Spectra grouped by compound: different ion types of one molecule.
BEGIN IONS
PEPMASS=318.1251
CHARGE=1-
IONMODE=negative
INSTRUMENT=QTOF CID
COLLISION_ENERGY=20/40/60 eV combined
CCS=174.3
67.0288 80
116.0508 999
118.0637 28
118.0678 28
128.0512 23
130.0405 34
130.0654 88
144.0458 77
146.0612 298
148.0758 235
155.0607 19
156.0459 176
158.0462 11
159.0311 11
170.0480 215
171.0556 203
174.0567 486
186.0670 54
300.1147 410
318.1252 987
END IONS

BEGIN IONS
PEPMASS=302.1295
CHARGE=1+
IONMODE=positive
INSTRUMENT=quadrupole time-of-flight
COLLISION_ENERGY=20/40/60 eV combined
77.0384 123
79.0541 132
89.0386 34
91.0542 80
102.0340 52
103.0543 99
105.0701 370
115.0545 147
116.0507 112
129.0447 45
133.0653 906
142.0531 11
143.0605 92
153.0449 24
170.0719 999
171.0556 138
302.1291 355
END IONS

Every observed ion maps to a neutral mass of 319.1324 from 318.1251 as [M-H]-, 319.1328 from 302.1295 as [M+H-H2O]+.
{"formula": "C19H17N3O2", "fragments": "from the [M-H]- precursor, 300.1147 C19H14N3O-; 174.0567 C10H8NO2-; 148.0758 C9H10NO-; 146.0612 C9H8NO-; 116.0508 C8H6N-", "smiles": "O=C(NC1c2ccccc2CC1O)c1ccccc1-n1cccn1"}
